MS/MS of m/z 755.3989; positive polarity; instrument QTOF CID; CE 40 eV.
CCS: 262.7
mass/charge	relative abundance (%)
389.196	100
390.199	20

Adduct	[2M+Na]+
Formula	C21H26N4O2
Fragments	389.196 C21H26N4NaO2+
